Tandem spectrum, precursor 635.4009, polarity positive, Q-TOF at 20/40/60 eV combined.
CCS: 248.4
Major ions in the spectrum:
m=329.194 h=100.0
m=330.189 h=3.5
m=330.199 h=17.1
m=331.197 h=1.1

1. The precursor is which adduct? [2M+Na]+
2. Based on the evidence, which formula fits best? C16H26N4O2
